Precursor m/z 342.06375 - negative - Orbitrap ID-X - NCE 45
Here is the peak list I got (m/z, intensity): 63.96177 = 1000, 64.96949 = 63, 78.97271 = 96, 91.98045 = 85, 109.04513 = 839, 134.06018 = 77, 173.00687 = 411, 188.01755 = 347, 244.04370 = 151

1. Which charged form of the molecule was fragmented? [M-H]-
2. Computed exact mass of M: 343.0712
3. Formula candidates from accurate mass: C15H18FNO3S2 (-0.5 ppm), C12H15Cl2N7O (-1.4 ppm), C10H13N7O5S (+3.3 ppm), C9H15ClF5N3O3 (-3.5 ppm); 45 CHNOPSFCl formulas within 5 ppm
4. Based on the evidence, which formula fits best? C15H18FNO3S2
5. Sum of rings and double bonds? 7
6. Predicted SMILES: CC(O)(CNS(=O)(=O)Cc1cccc(F)c1)Cc1ccsc1
